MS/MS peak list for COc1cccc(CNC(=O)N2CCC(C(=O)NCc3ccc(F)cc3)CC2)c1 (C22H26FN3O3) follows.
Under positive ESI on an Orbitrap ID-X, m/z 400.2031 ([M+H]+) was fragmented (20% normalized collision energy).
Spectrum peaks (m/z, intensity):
below 5%:
261.1035; 281.1300
5-30%:
235.1243; 237.1400; 263.1194; 400.2029
above 30% of base peak:
112.0755; 121.0647
